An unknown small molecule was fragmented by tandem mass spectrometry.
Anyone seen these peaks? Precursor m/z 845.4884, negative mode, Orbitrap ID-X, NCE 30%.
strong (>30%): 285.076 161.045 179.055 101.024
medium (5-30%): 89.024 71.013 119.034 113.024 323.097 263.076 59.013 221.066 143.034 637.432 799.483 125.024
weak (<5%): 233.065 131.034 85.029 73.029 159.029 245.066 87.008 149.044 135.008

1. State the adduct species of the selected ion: [M+HCOO]-
2. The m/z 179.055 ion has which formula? C6H11O6-
3. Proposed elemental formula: C42H72O14
4. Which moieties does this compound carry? alcohol; glycoside; steroid-type tetracycle
5. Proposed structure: CC(CCC(OC1OC(COC2OC(CO)C(O)C(O)C2O)C(O)C(O)C1O)C(C)(C)O)C1CCC2(C)C3CC=C4C(CCC(O)C4(C)C)C3(C)C(O)CC12C
6. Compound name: Mogroside IIA1
